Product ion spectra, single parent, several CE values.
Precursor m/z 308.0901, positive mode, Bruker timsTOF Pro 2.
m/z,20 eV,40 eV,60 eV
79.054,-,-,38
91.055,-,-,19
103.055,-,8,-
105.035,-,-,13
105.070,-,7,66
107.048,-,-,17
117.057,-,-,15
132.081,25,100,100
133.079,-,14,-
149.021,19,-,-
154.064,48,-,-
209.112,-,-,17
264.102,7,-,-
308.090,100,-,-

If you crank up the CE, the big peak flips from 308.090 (C16H15NNaO4+) to 132.081 (C9H10N+).
adduct	[M+Na]+
fragments	154.064 C9H9NNa+, 132.081 C9H10N+, 117.057 C8H7N+, 107.048 C7H7O+, 105.070 C8H9+, 105.035 C7H5O+, 91.055 C7H7+, 79.054 C6H7+
formula	C16H15NO4
smiles	Cc1cc(C(=O)N2CCc3ccccc3C2C(=O)O)co1
